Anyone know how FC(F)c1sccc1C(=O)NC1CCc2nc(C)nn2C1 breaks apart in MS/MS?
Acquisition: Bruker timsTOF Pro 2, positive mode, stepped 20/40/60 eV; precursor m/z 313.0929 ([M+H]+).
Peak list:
132.993,11 = C5H3F2S+;
134.072,20;
136.088,51;
160.988,16 = C6H3F2OS+;
190.033,4 = C10H8NOS+;
232.055,3 = C11H10N3OS+;
273.082,18 = C13H13N4OS+;
293.087,9 = C13H14FN4OS+;
313.094,100 = C13H15F2N4OS+
